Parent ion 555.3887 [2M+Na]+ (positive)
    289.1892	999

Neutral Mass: 266.1994
Formula: C15H26N2O2
Precursor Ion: C30H52N4NaO4+
Fragments: 289.1892 C15H26N2NaO2+
Instrument: Bruker timsTOF Pro 2
Collision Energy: 60 eV
Ccs: 231.6
